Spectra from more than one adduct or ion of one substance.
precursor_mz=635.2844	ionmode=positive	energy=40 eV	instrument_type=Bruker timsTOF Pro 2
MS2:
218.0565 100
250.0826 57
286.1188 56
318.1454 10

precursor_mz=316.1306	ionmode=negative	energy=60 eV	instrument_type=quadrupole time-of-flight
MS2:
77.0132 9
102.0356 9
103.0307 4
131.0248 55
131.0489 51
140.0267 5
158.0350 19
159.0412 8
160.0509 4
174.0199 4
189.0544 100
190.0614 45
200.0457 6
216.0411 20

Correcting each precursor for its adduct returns 317.1386 from 635.2844 as [2M+H]+, 317.1379 from 316.1306 as [M-H]-.
Q: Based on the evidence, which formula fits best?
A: C16H19N3O4
Q: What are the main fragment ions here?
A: from the [M-H]- precursor, 216.0411 C10H6N3O3-, 200.0457 C10H6N3O2-, 158.0350 C8H4N3O-, 131.0248 C7H3N2O-, 102.0356 C7H4N-
Q: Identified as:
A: methyl 5-[2-(cyclopentyloxy)acetamido]-1H-indazole-3-carboxylate
Q: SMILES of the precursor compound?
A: COC(=O)c1n[nH]c2ccc(NC(=O)COC3CCCC3)cc12
